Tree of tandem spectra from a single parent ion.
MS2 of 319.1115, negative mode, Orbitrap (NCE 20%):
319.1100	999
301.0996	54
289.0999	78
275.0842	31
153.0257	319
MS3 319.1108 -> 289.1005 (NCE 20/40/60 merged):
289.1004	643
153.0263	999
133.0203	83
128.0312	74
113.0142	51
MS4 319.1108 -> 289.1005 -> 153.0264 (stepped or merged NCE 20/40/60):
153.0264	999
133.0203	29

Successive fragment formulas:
C14H13F2N6O- -(CH2O)-> C13H11F2N6-
- What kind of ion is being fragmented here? [M-H]-
- Which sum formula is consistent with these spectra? C14H14F2N6O
- Deduced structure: c1(Nc2nc(NCCO)c3cnn(C)c3n2)ccc(F)c(F)c1
